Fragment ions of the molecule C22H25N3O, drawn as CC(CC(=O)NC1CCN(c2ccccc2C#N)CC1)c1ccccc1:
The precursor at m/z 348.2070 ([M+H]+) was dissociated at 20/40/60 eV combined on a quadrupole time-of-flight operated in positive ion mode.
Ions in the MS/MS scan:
- medium [5 to 30%]: 131.061 168.081 91.054 77.039
- tall [over 30%]: 105.070 185.108 348.208 202.134
Ion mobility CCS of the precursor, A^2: 182.5
